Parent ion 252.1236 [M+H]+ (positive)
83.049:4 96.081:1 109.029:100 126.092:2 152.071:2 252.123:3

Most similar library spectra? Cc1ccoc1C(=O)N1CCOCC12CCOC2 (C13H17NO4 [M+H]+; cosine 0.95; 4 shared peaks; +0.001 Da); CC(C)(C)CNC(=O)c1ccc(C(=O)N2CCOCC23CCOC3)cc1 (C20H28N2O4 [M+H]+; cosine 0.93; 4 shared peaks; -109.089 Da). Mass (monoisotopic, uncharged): 251.1158. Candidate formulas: C13H17NO4 (+2.3 ppm), C11H19F2NOS (+3.1 ppm), C11H22FNS2 (-5.8 ppm); 9 CHNOPSFCl formulas within 10 ppm. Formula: C13H17NO4. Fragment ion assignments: 109.029 C6H5O2+, 83.049 C5H7O+. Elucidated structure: Cc1ccc(C(=O)N2CCOCC23CCOC3)o1. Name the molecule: 6-(5-methylfuran-2-carbonyl)-2,9-dioxa-6-azaspiro[4.5]decane. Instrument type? Bruker timsTOF Pro 2. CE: 40 eV. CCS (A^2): 152.0.
